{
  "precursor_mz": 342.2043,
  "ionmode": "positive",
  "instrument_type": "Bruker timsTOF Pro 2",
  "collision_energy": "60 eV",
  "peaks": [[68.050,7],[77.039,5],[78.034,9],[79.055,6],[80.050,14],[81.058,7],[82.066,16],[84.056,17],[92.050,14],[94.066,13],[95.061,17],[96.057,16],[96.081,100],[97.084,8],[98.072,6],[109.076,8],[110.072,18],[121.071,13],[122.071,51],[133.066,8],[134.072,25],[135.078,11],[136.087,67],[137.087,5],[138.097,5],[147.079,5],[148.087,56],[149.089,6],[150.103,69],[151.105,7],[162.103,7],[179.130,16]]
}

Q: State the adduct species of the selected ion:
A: [M+H]+
Q: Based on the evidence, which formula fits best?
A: C17H23N7O
Q: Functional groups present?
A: tertiary amine; piperidine; pyrazole
Q: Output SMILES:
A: Cc1nc(C2CCCCN2Cc2cc(-c3cnn(C)c3C)no2)n[nH]1
